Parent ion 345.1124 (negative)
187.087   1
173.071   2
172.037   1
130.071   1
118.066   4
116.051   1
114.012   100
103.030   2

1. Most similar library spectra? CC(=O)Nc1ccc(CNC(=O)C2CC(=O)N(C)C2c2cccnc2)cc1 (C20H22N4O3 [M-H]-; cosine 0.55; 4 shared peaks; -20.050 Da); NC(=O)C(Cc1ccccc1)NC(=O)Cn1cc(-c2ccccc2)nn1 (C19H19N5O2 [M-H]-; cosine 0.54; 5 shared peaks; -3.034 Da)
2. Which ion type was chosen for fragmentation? [M-H]-
3. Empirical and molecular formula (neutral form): C17H19ClN4O2
4. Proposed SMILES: CN1C(=O)CC(CNC(=O)c2cc(Cl)cn2C)C1c1ccncc1
5. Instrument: Bruker timsTOF Pro 2
6. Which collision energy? 40 eV
7. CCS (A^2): 183.1
